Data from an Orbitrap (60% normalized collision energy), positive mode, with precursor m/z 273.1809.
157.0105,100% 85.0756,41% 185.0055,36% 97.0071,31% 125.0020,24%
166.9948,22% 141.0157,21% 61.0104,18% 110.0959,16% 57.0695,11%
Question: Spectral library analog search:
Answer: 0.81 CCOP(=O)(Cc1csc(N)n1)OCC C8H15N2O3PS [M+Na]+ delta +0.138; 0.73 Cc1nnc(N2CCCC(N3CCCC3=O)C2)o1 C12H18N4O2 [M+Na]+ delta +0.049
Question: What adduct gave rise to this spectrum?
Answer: [M+H]+
Question: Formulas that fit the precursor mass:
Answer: C13H24N2O4 (+0.1 ppm), C14H20N6 (-4.9 ppm)
Question: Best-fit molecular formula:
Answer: C13H24N2O4
